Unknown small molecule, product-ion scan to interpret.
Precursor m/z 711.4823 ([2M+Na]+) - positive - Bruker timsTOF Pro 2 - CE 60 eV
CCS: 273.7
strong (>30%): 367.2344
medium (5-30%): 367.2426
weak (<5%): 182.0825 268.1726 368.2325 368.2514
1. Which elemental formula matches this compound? C21H32N2O2
2. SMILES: CC(C)(C)c1ccc(C2CCCN2C(=O)CN2CCC(CO)C2)cc1
3. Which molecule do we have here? 1-[2-(4-tert-butylphenyl)pyrrolidin-1-yl]-2-[3-(hydroxymethyl)pyrrolidin-1-yl]ethan-1-one
